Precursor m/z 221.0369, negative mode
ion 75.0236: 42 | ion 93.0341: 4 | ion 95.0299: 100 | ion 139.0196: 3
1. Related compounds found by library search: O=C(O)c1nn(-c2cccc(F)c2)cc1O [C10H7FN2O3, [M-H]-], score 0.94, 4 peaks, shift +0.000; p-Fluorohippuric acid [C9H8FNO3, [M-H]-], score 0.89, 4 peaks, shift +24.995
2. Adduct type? [M-H]-
3. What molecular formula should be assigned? C10H7FN2O3
4. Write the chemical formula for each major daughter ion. 95.0299 C6H4F-; 75.0236 C6H3-
5. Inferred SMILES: O=C(O)c1nn(-c2ccccc2F)cc1O
6. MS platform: Orbitrap ID-X
7. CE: NCE 60%
